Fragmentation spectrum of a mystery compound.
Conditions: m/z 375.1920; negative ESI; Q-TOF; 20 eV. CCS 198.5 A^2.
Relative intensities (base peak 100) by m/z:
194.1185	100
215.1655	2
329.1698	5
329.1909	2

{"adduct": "[M+HCOO]-", "formula": "C19H26N2O3", "groups": "amide; lactam; methoxy; benzene ring", "smiles": "COc1ccccc1N1CC(C(=O)NC2CCC(C)CC2)CC1=O"}
